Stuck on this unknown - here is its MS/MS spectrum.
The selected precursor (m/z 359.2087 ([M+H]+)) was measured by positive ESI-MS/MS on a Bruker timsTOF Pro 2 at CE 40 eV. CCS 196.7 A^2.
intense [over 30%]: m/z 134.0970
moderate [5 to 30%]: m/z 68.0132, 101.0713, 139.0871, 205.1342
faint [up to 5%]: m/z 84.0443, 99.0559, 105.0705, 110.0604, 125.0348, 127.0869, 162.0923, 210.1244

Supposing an [M+H]+ ion, M works out to 359.2087 - 1.0073 = 358.2014 Da.
Formula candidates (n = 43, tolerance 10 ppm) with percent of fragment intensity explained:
C16H27FN4O4 -0.6 ppm, 100%
C19H26N4O3 +2.6 ppm, 100%
C13H27N8O2P +5.5 ppm, 100%
Tied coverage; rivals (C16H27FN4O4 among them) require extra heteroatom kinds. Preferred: C19H26N4O3, +2.6 ppm, RDBE 9.
Annotated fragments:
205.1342 C12H17N2O+, loss of C7H10N2O2
139.0871 C7H11N2O+, loss of C12H16N2O2
134.0970 C9H12N+, loss of C10H15N3O3
101.0713 C4H9N2O+, loss of C15H18N2O2
68.0132 C3H2NO+, loss of C16H25N3O2
Which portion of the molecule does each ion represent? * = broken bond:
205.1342 *CN(C)CC(=O)Nc1cccc(C)c1C
68.0132 *c1cc(*)on1
With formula C19H26N4O3, the structure that explains the spectrum is Cc1cccc(NC(=O)CN(C)CC(=O)Nc2cc(C(C)C)no2)c1C.
